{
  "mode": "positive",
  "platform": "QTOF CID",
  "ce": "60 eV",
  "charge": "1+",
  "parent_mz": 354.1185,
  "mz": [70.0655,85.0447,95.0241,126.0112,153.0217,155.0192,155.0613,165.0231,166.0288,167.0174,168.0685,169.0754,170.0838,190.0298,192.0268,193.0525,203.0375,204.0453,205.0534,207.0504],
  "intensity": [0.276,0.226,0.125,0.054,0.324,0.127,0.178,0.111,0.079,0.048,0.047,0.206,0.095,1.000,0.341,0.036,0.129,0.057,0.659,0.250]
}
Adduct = [M+H]+
Formula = C17H18ClF2N3O
Smiles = O=C(C1CCC(F)(F)C1)N1CCCC1c1nc2cc(Cl)ccc2[nH]1
